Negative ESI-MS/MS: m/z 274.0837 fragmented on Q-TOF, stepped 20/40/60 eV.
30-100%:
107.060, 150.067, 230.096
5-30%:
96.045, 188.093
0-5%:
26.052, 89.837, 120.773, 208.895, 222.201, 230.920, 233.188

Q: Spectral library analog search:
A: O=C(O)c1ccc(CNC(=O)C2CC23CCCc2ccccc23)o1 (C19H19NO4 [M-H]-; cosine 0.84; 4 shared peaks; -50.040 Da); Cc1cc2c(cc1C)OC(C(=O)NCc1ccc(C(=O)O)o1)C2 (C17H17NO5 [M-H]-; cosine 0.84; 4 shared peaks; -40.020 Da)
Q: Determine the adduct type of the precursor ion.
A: [M-H]-
Q: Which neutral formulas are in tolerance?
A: C13H13N3O4 (+1.3 ppm), C8H16F3N3O2S (-2.0 ppm), C8H13F4N3O3 (+6.1 ppm); 28 CHNOPSFCl formulas within 10 ppm
Q: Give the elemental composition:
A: C13H13N3O4
Q: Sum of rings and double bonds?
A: 9
Q: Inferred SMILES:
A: C(NC(=O)c1cc(C2CC2)[nH]n1)c1ccc(C(=O)O)o1
Q: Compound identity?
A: 5-{[(5-cyclopropyl-1H-pyrazol-3-yl)formamido]methyl}furan-2-carboxylic acid
